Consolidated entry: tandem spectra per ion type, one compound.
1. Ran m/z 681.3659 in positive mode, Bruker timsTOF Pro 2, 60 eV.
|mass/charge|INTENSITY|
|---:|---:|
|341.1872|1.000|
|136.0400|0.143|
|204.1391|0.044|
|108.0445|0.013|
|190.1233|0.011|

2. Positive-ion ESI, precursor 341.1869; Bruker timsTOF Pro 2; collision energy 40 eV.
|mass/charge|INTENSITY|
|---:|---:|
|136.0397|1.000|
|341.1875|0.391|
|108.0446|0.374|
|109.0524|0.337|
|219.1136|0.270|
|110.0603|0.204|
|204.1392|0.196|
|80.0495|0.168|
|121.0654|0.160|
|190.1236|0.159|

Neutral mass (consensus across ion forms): 340.1793 from 681.3659 as [2M+H]+, 340.1796 from 341.1869 as [M+H]+
Q: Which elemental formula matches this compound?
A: C20H24N2O3
Q: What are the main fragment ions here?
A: from the [2M+H]+ precursor, 341.1872 C20H25N2O3+; 204.1391 C13H18NO+; 136.0400 C7H6NO2+
Q: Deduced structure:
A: COc1ccccc1CC1CCN(C(=O)c2ccn(C)c(=O)c2)CC1
